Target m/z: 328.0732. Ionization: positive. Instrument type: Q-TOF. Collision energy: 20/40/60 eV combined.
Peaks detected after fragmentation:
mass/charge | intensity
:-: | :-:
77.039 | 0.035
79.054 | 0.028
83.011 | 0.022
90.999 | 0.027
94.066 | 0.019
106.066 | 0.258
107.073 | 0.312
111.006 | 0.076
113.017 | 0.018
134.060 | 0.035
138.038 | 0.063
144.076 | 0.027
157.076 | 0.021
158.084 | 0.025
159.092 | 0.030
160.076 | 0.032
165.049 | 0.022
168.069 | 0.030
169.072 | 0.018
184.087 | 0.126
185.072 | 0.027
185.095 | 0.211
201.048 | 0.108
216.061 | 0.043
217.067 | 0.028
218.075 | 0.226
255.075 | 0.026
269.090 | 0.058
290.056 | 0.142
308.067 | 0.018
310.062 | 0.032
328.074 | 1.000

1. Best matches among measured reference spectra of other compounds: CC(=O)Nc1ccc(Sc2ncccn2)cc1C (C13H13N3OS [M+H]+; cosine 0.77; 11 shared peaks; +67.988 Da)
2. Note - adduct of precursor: [M+H]+
3. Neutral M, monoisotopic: 327.0653
4. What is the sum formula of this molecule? C14H12F3N3OS
5. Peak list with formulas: 290.056 C14H10F2N3S+; 218.075 C11H12N3S+; 201.048 C11H9N2S+; 107.073 C7H9N+; 106.066 C7H8N+
6. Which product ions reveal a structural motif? 77.039 = phenyl
7. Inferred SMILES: Cc1cc(Sc2ncccn2)ccc1NC(=O)CC(F)(F)F
8. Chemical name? 3,3,3-trifluoro-N-[2-methyl-4-(pyrimidin-2-ylsulfanyl)phenyl]propanamide
